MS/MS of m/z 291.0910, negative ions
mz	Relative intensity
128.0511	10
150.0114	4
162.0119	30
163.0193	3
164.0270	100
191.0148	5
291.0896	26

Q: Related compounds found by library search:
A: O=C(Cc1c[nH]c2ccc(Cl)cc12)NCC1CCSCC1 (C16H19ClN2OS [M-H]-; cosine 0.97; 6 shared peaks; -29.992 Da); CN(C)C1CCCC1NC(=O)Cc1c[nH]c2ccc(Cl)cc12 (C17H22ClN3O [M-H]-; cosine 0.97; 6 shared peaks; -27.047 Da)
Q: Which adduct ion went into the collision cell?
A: [M-H]-
Q: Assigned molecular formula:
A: C15H17ClN2O2
Q: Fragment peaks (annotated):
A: 164.0270 C9H7ClN-; 162.0119 C9H5ClN-; 128.0511 C9H6N-
Q: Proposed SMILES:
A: O=C(Cc1c[nH]c2cc(Cl)ccc12)NCC1CCOC1
Q: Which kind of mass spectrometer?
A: Bruker timsTOF Pro 2
Q: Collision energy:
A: 40 eV
Q: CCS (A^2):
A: 179.9
